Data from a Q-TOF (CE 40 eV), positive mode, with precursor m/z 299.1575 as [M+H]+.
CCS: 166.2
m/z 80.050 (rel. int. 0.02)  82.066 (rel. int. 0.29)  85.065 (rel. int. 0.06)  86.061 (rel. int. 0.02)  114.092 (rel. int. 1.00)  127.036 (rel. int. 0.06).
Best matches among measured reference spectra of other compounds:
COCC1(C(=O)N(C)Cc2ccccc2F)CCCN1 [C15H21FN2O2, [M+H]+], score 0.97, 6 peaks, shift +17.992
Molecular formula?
C15H20F2N2O2
Double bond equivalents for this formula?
6
Annotated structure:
COCC1(C(=O)N(C)Cc2ccc(F)cc2F)CCCN1
Proper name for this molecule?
N-[(2,4-difluorophenyl)methyl]-2-(methoxymethyl)-N-methylpyrrolidine-2-carboxamide
